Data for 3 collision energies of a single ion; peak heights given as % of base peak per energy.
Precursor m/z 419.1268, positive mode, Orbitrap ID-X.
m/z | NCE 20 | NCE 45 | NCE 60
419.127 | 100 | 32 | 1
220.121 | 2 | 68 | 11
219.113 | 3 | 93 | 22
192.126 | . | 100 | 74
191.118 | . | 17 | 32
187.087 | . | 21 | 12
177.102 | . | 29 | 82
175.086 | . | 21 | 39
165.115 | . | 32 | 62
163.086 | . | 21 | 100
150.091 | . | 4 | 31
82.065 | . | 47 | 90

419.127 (C20H23N2O6S+) rules the low-energy spectrum, and 163.086 (C9H11N2O+) rules the high-energy one.
- Identify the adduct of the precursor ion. [M+H]+
- Main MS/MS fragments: 220.121 C12H16N2O2+, 219.113 C12H15N2O2+, 192.126 C11H16N2O+, 191.118 C11H15N2O+, 187.087 C11H11N2O+, 177.102 C10H13N2O+, 175.086 C10H11N2O+, 165.115 C10H15NO+
- Candidate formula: C20H22N2O6S
- Elucidated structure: COc1cc(NS(=O)(=O)c2ccc3c(c2)OCCO3)ccc1N1CCCCC1=O
